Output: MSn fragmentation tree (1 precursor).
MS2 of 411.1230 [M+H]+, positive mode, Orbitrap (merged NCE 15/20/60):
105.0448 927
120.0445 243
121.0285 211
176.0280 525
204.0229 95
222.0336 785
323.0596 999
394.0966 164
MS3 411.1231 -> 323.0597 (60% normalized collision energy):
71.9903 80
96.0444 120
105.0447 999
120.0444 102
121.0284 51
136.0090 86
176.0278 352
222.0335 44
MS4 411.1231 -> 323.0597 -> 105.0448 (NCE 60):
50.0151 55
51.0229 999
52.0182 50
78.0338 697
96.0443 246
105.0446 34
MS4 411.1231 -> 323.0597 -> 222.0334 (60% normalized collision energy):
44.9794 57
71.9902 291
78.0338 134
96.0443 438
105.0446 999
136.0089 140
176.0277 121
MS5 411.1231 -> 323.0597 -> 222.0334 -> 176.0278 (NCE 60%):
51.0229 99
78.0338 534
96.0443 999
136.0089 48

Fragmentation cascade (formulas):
C19H19N6O3S+ -(C3H8N2O)-> C16H11N4O2S+ -(C10H6N2O2S)-> C6H5N2+
Question: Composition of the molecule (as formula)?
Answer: C19H18N6O3S
Question: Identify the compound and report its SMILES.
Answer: NC(=O)CCNC(=O)c1ccc(NC(=O)c2csc(Nc3ccccn3)n2)cc1
